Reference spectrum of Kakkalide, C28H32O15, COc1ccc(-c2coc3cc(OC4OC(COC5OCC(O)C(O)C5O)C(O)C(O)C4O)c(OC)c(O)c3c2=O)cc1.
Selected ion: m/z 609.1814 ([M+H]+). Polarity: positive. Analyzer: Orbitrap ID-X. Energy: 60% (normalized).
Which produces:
mz	Relative intensity
315.0861	509
300.0625	1000
299.0550	38
285.0393	24
